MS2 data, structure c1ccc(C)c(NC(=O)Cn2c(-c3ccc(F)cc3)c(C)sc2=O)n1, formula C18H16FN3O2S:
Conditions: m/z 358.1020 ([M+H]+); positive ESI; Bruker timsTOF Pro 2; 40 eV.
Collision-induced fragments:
109.0765 98 C6H9N2+
133.0451 24
149.0713 33 C8H9N2O+
152.0094 20
162.0719 33
167.0329 76
194.0439 999 C10H9FNS+
196.0408 55
222.0389 149 C11H9FNOS+
Collision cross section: 182.2
